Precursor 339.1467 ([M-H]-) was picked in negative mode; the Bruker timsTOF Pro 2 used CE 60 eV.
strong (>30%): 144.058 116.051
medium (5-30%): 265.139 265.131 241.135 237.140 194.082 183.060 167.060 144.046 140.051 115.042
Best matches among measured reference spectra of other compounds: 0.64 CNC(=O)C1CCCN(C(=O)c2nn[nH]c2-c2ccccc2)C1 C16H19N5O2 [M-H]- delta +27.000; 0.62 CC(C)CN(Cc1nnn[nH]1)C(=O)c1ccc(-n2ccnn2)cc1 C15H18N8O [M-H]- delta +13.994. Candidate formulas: C18H20N4O3 (+1.3 ppm), C17H25ClN2O3 (-4.1 ppm), C14H28O7S (-4.7 ppm); 51 CHNOPSFCl formulas within 10 ppm. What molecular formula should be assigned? C18H20N4O3. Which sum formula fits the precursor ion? C18H19N4O3-. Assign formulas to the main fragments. 194.082 C10H12NO3-; 144.058 C8H6N3-; 144.046 C9H6NO-. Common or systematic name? 1-[4-(1H-1,2,3-triazol-1-yl)benzoyl]-octahydro-1H-indole-2-carboxylic acid. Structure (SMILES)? O=C(O)C1CC2CCCCC2N1C(=O)c1ccc(-n2ccnn2)cc1.
